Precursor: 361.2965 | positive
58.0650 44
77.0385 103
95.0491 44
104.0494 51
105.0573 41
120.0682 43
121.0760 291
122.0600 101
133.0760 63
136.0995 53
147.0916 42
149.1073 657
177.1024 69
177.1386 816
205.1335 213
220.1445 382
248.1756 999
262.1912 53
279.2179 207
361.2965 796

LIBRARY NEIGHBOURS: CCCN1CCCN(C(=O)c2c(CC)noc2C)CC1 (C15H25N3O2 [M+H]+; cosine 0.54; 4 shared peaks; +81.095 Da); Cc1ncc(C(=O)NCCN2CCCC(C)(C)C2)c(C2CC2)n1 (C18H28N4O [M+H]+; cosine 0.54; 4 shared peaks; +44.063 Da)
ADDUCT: [M+H]+
CANDIDATE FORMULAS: C21H36N4O (+0.9 ppm), C21H44S2 (+2.2 ppm), C20H41ClN2O (-4.2 ppm); 6 CHNOPSFCl formulas within 5 ppm
FORMULA: C21H36N4O
PRECURSOR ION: C21H37N4O+
FRAGMENTS: 248.1756 C14H22N3O+, 220.1445 C12H18N3O+, 177.1386 C11H17N2+, 149.1073 C9H13N2+, 121.0760 C7H9N2+
SMILES: CCN(CC)c1cc(CCC(=O)NCCN(C)C2CCCCC2)ccn1
INSTRUMENT: Orbitrap ID-X, MSn scans merged into one pseudo-MS2
COLLISION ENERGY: stepped or merged NCE 20/40/45/60
